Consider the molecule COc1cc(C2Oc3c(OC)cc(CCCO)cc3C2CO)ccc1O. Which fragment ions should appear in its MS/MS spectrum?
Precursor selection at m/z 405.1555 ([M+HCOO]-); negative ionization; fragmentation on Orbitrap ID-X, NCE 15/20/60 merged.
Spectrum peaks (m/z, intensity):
# STRONG (30-100%)
269.0806,329.1382,341.1383
# MEDIUM (5-30%)
299.0916,311.0921,314.1161
